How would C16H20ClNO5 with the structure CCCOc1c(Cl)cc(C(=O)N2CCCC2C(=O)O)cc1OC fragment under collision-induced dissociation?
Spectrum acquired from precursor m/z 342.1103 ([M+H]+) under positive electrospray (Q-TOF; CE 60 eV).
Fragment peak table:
- +++, over 30%: 113.9873, 129.0110 [C6H6ClO+], 141.9828, 157.0063 [C7H6ClO2+], 185.0012 [C8H6ClO3+]
- ++, 5 to 30%: 79.0186 [C5H3O+], 85.9922, 88.9795, 93.0339, 94.0419, 99.0004, 111.0004 [C6H4Cl+]
